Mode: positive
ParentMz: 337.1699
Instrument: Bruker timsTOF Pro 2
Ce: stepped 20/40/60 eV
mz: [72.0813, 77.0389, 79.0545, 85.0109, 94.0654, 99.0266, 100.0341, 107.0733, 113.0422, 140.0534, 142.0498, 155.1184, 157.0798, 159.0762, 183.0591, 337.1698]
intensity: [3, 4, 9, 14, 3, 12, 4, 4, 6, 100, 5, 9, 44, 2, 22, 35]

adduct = [M+H]+
formula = C16H24N4O2S
fragments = 183.0591 C8H11N2OS+; 157.0798 C7H13N2S+; 140.0534 C7H10NS+
rdbe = 7
smiles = CC(C)c1csc(CNC(=O)NCC2CC(=O)N(C3CC3)C2)n1
